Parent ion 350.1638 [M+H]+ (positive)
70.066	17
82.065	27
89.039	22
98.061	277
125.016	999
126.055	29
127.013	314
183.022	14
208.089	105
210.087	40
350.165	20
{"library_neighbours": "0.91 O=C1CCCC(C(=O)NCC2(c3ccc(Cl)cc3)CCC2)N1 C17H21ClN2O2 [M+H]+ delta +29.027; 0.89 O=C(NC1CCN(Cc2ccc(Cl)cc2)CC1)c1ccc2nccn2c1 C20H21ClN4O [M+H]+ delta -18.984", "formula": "C18H24ClN3O2", "diagnostic_ions": "125.016 = chlorobenzyl", "rdbe": "8", "smiles": "O=C(CN1CCCC1=O)NC1CCN(Cc2ccc(Cl)cc2)CC1", "instrument": "Bruker timsTOF Pro 2", "collision_energy": "40 eV", "ccs": "183.2"}
